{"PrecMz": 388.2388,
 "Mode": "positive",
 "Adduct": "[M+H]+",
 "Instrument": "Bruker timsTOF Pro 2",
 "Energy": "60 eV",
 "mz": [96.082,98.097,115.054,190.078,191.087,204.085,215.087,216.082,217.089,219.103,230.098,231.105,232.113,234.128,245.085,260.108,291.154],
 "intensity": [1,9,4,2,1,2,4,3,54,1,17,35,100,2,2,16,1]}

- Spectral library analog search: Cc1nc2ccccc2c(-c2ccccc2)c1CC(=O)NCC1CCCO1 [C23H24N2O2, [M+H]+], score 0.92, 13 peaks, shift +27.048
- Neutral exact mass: 387.2311
- What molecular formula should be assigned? C25H29N3O
- Which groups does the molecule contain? amide, tertiary amine, benzene ring, pyridine, piperidine
- SMILES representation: Cc1nc2ccccc2c(-c2ccccc2)c1CC(=O)N(C)C1CCN(C)CC1
- Substance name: N-methyl-2-(2-methyl-4-phenylquinolin-3-yl)-N-(1-methylpiperidin-4-yl)acetamide
